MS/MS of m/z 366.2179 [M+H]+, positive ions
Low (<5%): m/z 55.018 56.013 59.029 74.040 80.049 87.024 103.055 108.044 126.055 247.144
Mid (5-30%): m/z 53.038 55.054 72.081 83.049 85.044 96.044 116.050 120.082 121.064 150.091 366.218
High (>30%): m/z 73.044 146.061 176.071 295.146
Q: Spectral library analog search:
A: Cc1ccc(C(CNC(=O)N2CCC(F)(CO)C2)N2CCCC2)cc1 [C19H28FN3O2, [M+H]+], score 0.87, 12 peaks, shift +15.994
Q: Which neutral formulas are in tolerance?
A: C14H29ClFN7O (0.0 ppm), C15H27N9S (-1.1 ppm), C19H28FN3O3 (-2.3 ppm); 17 CHNOPSFCl formulas within 5 ppm
Q: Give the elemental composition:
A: C19H28FN3O3
Q: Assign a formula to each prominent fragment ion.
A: 295.146 C15H20FN2O3+; 176.071 C10H10NO2+; 150.091 C9H12NO+; 146.061 C6H9FNO2+; 85.044 C5H6F+; 83.049 C5H7O+; 73.044 C4H6F+; 55.054 C4H7+
Q: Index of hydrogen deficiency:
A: 7
Q: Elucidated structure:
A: COc1ccccc1C(CNC(=O)N1CCC(F)(CO)C1)N1CCCC1
Q: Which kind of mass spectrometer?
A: Orbitrap ID-X
Q: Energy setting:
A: NCE 20/30/60 merged
